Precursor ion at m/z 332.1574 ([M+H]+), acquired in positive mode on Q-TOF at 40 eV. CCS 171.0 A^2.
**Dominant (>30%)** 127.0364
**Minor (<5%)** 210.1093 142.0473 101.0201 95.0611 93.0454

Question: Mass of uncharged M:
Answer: 331.1496
Question: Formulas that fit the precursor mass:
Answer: C18H19F2N3O (+1.5 ppm), C8H17F4N9O (+2.7 ppm), C21H18FN3 (+5.0 ppm), C9H25N5O6S (-7.3 ppm); 41 CHNOPSFCl formulas within 10 ppm
Question: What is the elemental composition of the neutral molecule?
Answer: C18H19F2N3O
Question: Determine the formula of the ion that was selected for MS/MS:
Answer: C18H20F2N3O+
Question: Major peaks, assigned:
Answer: 127.0364 C7H5F2+
Question: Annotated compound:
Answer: N-cyclopentyl-N-[(2,6-difluorophenyl)methyl]-5-methylpyrazine-2-carboxamide
Question: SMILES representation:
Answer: Cc1cnc(C(=O)N(Cc2c(F)cccc2F)C2CCCC2)cn1
